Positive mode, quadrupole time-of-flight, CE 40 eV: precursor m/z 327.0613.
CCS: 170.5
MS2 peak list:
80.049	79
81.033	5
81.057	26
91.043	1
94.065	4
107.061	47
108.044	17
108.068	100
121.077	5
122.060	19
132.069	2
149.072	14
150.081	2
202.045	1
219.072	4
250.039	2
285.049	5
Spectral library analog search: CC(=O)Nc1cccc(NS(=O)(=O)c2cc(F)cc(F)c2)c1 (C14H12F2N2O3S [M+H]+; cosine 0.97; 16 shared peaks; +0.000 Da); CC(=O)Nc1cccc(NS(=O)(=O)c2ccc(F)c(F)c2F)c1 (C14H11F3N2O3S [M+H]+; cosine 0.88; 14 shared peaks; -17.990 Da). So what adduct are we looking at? [M+H]+. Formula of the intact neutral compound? C14H12F2N2O3S. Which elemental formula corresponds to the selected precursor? C14H13F2N2O3S+. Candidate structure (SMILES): CC(=O)Nc1cccc(NS(=O)(=O)c2ccc(F)c(F)c2)c1.
